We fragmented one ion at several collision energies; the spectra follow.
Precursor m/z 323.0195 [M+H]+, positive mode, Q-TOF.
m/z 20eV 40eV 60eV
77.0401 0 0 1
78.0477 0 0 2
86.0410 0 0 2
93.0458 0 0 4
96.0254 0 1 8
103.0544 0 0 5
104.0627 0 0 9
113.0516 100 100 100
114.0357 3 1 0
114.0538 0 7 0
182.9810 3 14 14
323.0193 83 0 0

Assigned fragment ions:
113.0516 C5H6FN2+
MolecularFormula:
C14H12BrFN2O
Structural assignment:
N(C(=O)Cc1cccc(Br)c1C)c1ccncc1F
